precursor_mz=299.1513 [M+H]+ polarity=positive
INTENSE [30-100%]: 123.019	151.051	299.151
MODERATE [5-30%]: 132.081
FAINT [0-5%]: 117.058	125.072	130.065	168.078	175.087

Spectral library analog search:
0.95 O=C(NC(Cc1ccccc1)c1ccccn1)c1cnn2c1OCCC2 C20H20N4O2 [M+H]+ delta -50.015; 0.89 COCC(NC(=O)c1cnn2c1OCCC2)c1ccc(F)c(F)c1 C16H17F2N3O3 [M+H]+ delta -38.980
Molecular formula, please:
C16H18N4O2
What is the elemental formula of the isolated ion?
C16H19N4O2+
Can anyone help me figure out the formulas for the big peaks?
168.078 C7H10N3O2+, 151.051 C7H7N2O2+, 132.081 C9H10N+, 123.019 C5H3N2O2+, 117.058 C8H7N+
Compound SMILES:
O=C(NC1CCCc2cccnc21)c1cnn2c1OCCC2
Compound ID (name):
N-[(8R)-5,6,7,8-tetrahydroquinolin-8-yl]-5H,6H,7H-pyrazolo[3,2-b][1,3]oxazine-3-carboxamide
Instrument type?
Bruker timsTOF Pro 2
Which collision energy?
stepped 20/40/60 eV
Collision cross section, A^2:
169.7
